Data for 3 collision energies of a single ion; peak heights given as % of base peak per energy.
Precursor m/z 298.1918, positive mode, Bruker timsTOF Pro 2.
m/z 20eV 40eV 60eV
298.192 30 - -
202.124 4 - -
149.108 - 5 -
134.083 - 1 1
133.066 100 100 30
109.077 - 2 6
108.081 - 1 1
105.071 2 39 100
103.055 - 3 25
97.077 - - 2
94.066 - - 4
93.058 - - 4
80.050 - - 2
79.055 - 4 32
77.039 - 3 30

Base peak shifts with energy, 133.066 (C9H9O+) first, then 105.071 (C8H9+) at the top of the ramp.
Q: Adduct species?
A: [M+H]+
Q: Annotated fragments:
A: 133.066 C9H9O+, 105.071 C8H9+, 103.055 C8H7+, 77.039 C6H5+
Q: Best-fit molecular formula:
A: C18H23N3O
Q: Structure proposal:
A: Cc1ccc(C(=O)N2CCCC2c2c(C)n[nH]c2C)c(C)c1
